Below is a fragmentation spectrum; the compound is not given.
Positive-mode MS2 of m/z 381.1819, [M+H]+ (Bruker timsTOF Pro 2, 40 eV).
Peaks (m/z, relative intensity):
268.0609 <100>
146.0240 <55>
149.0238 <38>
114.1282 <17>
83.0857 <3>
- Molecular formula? C22H24N2O4
- SMILES: CN(C(=O)c1ccccc1NC(=O)c1cccc2c1OCO2)C1CCCCC1
